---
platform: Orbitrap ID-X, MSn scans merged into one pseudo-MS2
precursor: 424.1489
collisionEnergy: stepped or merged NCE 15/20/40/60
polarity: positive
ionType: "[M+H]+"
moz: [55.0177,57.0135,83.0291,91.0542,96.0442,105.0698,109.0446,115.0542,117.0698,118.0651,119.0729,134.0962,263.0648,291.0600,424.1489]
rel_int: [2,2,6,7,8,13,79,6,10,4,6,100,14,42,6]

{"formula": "C23H22FN3O2S", "smiles": "Cc1[nH]c(SCc2ccccc2F)nc(=O)c1CC(=O)N1CCc2ccccc2C1"}
